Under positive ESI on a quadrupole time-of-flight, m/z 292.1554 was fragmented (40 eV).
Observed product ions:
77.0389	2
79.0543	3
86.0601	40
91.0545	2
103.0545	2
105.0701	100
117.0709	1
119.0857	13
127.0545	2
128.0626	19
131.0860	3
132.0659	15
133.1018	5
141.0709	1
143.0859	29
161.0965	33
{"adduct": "[M+H]+", "formula": "C16H21NO4", "smiles": "c1cc(CCCC(=O)N2CCOCC2C(=O)O)ccc1C"}
